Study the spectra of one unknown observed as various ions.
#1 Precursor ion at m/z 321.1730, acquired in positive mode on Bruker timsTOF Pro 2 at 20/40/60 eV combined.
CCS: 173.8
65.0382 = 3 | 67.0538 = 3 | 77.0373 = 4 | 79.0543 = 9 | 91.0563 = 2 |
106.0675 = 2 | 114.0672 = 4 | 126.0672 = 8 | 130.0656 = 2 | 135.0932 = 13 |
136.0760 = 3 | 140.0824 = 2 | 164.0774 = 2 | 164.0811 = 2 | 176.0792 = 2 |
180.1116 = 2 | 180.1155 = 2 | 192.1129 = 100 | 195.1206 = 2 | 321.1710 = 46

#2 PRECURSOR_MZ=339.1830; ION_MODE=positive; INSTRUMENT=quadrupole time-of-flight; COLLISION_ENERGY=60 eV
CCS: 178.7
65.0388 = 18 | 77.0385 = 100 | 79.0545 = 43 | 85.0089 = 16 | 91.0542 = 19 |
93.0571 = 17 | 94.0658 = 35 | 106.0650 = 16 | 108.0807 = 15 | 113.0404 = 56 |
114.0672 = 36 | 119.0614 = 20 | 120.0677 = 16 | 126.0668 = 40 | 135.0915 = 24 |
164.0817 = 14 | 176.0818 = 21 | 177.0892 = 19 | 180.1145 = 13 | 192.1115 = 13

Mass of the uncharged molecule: 338.1763 from 321.1730 as [M+H-H2O]+; 338.1757 from 339.1830 as [M+H]+.
formula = C16H23FN4O3
fragments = from the [M+H-H2O]+ precursor, 192.1129 C10H14N3O+, 136.0760 C8H10NO+, 114.0672 C4H8N3O+, 79.0543 C6H7+, 77.0373 C6H5+
smiles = Cn1nc(C2CC(O)C(CNC(=O)C(F)=C3CCC3)C2)n(C)c1=O
